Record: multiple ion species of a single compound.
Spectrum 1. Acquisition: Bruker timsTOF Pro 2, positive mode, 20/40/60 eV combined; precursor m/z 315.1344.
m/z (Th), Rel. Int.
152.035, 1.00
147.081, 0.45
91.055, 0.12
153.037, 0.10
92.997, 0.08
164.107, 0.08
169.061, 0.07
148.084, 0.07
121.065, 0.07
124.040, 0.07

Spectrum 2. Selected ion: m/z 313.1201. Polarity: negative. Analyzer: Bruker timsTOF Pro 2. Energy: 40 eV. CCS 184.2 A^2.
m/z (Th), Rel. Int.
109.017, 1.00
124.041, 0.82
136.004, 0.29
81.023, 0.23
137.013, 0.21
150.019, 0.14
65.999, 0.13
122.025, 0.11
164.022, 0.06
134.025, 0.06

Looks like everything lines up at 314.1271 from 315.1344 as [M+H]+, 314.1274 from 313.1201 as [M-H]- neutral.
{"formula": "C17H18N2O4", "fragments": "from the [M+H]+ precursor, 164.107 C10H14NO+, 152.035 C7H6NO3+, 147.081 C10H11O+, 92.997 C5HO2+, 91.055 C7H7+", "smiles": "COc1cccc(C2CC2NC(=O)c2c[nH]c(=O)cc2OC)c1"}
